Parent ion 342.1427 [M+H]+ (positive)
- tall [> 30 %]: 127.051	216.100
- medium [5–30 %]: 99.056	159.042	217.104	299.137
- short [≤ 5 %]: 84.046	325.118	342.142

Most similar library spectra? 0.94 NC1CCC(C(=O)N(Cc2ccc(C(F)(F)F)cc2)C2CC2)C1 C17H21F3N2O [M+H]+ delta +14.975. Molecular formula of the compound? C16H18F3N3O2. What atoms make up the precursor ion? C16H19F3N3O2+. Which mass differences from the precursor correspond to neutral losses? CHNO (isocyanic acid) to 299.137. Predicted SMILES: C1(NC(N)=O)(C(=O)N(Cc2ccc(C(F)(F)F)cc2)C2CC2)CC1. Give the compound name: 1-(carbamoylamino)-N-cyclopropyl-N-{[4-(trifluoromethyl)phenyl]methyl}cyclopropane-1-carboxamide. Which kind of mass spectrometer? Bruker timsTOF Pro 2. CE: 20 eV. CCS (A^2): 248.9.
